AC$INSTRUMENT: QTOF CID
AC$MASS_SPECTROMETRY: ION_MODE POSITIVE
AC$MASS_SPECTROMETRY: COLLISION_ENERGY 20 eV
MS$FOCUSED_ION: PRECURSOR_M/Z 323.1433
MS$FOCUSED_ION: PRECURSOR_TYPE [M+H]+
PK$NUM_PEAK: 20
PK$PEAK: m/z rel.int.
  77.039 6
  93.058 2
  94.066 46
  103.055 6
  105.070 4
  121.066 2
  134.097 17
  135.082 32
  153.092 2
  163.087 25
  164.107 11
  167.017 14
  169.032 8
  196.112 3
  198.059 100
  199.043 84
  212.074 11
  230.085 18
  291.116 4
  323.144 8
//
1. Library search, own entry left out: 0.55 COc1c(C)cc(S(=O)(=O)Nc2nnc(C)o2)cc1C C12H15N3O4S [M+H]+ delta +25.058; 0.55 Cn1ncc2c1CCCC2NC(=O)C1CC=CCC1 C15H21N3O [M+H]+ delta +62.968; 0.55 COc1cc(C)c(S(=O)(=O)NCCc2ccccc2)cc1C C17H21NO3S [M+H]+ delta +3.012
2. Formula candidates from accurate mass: C16H22N2O3S (+2.8 ppm), C12H22N2O8 (-4.9 ppm), C16H25ClF2S (+8.3 ppm), C13H18N6O4 (-9.1 ppm); 45 CHNOPSFCl formulas within 10 ppm
3. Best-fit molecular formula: C16H22N2O3S
4. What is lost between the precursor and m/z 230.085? C6H7N
5. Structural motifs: methoxy; nitrile; sulfonamide; benzene ring
6. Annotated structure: COCCc1ccc(S(=O)(=O)N(C)C(C)(C#N)C2CC2)cc1
7. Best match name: N-(1-cyano-1-cyclopropylethyl)-4-(2-methoxyethyl)-N-methylbenzene-1-sulfonamide
